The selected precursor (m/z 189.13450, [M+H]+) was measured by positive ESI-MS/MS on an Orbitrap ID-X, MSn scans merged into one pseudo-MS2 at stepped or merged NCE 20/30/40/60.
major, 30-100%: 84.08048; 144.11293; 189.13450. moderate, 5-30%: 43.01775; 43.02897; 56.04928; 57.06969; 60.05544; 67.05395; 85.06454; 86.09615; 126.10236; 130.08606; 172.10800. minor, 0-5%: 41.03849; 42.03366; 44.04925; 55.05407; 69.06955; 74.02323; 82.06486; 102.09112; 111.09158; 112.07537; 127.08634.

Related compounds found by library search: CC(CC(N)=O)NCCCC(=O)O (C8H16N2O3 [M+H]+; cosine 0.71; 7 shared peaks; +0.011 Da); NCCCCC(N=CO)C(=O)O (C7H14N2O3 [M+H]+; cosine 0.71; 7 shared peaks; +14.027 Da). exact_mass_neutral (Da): 188.1273. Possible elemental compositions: C7H16N4O2 (-0.5 ppm). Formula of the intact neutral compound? C7H16N4O2. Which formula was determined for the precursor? C7H17N4O2+. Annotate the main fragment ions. 172.10800 C7H14N3O2+; 144.11293 C6H14N3O+; 130.08606 C6H12NO2+; 85.06454 C5H9O+; 84.08048 C5H10N+. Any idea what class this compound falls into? Organic acids and derivatives > Carboxylic acids and derivatives > Amino acids, peptides, and analogues. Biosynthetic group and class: Amino acids and Peptides > Small peptides > Aminoacids. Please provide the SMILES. NC(N)=NCCCCC(N)C(=O)O. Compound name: L-Homoarginine. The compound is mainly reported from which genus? Lathyrus.
